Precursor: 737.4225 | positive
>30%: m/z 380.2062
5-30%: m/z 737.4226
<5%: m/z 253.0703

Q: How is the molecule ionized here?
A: [2M+Na]+
Q: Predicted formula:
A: C19H27N5O2
Q: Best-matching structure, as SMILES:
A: COc1ccc(Cn2cnc(NC(=O)N3CC(C)CCCC3C)n2)cc1
Q: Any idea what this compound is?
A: N-{1-[(4-methoxyphenyl)methyl]-1H-1,2,4-triazol-3-yl}-2,6-dimethylazepane-1-carboxamide
Q: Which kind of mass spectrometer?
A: Bruker timsTOF Pro 2
Q: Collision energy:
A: stepped 20/40/60 eV
Q: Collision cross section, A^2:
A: 265.3
